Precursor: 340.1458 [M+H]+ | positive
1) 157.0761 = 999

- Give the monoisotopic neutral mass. 339.1383
- What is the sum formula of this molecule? C19H18FN3O2
- Formula, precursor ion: C19H19FN3O2+
- Which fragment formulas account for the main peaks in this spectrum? 157.0761 C10H9N2+
- Structure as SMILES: COc1cccc(C(=O)N(C)Cc2ccn(-c3ccccc3)n2)c1F
- Which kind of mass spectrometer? Orbitrap ID-X
- Energy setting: 20% (normalized)
